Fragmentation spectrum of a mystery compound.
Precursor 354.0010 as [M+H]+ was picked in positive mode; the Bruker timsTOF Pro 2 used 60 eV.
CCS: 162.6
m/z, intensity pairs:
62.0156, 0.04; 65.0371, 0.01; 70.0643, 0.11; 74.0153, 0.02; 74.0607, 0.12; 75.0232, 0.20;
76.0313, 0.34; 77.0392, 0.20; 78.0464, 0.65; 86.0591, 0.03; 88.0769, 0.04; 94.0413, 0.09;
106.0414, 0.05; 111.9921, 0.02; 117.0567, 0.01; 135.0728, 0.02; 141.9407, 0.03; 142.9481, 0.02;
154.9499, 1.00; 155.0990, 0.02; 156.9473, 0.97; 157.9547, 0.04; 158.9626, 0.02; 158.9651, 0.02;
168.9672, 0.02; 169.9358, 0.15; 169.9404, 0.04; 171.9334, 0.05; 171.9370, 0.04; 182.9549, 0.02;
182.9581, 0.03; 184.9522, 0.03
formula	C11H16BrNO5S
smiles	COc1ccc(Br)cc1S(=O)(=O)N(CCO)CCO
